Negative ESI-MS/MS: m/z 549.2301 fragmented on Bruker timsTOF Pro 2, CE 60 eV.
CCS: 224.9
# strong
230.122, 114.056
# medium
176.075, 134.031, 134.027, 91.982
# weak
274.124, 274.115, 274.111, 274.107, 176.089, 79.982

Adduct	[2M-H]-
Formula	C12H21NO4S
Name	1-cyclohexylmethanesulfonylpyrrolidine-3-carboxylic acid
Smiles	O=C(O)C1CCN(S(=O)(=O)CC2CCCCC2)C1
